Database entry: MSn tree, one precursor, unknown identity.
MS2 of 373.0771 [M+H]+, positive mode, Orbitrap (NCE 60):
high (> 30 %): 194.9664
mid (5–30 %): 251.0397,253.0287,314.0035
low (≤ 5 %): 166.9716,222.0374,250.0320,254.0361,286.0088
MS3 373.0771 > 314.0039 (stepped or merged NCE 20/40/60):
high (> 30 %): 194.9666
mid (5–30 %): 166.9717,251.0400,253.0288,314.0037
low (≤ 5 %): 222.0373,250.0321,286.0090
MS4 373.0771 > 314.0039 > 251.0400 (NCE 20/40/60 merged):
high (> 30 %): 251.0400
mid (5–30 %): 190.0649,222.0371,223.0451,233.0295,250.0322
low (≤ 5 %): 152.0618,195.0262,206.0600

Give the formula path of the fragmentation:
C19H18ClN2O2S+ -(C3H9N)-> C16H9ClNO2S+ -(CClO)-> C15H9NOS+
Question: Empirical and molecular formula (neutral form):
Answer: C19H17ClN2O2S
Question: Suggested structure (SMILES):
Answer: CC(C)NC(=O)c1cccc(NC(=O)c2sc3ccccc3c2Cl)c1
